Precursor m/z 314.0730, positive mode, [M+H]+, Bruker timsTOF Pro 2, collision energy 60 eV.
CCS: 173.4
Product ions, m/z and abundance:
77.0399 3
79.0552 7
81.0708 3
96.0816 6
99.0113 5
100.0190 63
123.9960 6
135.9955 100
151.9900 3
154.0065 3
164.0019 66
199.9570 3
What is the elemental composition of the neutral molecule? C13H16ClN3O2S. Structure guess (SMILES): N#Cc1ccc(S(=O)(=O)NCCC2CCCN2)c(Cl)c1.
